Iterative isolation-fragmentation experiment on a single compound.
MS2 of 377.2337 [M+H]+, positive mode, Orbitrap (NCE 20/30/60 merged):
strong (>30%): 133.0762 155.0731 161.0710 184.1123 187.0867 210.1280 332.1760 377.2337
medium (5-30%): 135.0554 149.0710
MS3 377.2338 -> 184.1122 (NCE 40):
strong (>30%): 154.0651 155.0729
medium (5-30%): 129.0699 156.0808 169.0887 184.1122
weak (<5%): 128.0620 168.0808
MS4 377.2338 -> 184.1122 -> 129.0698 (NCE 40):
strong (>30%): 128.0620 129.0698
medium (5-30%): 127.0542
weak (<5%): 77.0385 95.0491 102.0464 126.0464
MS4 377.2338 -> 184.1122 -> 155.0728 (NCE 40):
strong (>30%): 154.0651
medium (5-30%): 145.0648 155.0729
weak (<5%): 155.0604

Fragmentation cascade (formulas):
C23H29N4O+ -(C10H15N3O)-> C13H14N+ -(C3H5N)-> C10H9+
C23H29N4O+ -(C10H15N3O)-> C13H14N+ -(C2H5)-> C11H9N+
Suggest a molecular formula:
C23H28N4O
Predicted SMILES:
CCc1cccc2c(C3CCN(c4ncccc4C(=O)N(C)C)CC3)c[nH]c12
